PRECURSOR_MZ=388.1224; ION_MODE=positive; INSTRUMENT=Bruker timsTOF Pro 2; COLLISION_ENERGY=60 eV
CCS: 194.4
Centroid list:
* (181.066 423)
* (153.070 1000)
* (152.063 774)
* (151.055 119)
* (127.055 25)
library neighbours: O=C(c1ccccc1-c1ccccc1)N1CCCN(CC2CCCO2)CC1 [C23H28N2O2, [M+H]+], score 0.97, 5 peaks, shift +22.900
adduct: [M+H]+
neutral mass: 387.1140
formula: C20H21NO5S
fragments: 181.066 C13H9O+, 153.070 C12H9+, 152.063 C12H8+, 151.055 C12H7+
smiles: COC(=O)C1(NC(=O)c2ccc(-c3ccccc3)cc2)CCS(=O)(=O)CC1
